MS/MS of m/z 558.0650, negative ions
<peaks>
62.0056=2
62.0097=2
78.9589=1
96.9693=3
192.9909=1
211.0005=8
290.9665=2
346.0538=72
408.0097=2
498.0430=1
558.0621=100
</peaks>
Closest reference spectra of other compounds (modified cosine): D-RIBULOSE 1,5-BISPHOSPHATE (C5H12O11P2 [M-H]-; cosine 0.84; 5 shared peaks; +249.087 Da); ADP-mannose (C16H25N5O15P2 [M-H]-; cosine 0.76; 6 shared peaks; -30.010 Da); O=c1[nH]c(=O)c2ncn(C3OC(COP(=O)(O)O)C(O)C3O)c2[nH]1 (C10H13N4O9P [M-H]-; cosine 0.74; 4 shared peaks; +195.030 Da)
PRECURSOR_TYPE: [M-H]-
What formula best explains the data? C15H23N5O14P2
Tentative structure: Nc1ncnc2c1ncn2C1OC(COP(=O)(O)OP(=O)(O)OCC(O)C(O)C(O)C=O)C(O)C1O
Identity: Adenosine 5'-diphosphoribose
Instrument: Orbitrap ID-X
Which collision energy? NCE 20%
